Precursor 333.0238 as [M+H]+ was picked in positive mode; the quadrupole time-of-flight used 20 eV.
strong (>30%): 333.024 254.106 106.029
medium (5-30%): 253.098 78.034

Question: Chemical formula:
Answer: C15H13BrN2O2
Question: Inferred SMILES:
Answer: CC1CN(C(=O)c2ccccn2)c2cc(Br)ccc2O1
